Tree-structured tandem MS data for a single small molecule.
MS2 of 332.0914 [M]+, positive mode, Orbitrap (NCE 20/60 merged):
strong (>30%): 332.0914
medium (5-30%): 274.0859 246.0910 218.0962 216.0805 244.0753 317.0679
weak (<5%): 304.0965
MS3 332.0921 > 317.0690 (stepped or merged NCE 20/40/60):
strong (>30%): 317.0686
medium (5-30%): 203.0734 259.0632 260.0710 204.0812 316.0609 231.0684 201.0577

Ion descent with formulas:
C20H14NO4+ -(CH3)-> C19H11NO4+
{"formula": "C20H14NO4+", "class": "Quaternary benzophenanthridine alkaloids", "smiles": "C[n+]1cc2c3c(ccc2c2ccc4cc5c(cc4c21)OCO5)OCO3", "name": "Sanguinarine"}
